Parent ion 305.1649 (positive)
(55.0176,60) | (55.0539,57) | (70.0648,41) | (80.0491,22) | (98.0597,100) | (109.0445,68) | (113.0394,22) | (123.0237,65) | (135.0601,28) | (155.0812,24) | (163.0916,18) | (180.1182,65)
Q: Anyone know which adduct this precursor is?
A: [M+H]+
Q: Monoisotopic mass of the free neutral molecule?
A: 304.1587
Q: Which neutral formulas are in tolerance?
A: C20H20N2O (+0.2 ppm), C12H21F5N2O (+0.7 ppm), C10H18F2N8O (+1.5 ppm), C12H24N4O3S (+2.3 ppm), C17H21FN2O2 (-3.6 ppm); 11 CHNOPSFCl formulas within 5 ppm
Q: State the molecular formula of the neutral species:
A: C17H21FN2O2
Q: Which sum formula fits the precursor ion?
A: C17H22FN2O2+
Q: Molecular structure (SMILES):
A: O=C1CC(C(=O)N2CCC(Cc3ccc(F)cc3)C2)CCN1
Q: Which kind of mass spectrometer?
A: Orbitrap ID-X
Q: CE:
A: 60% (normalized)
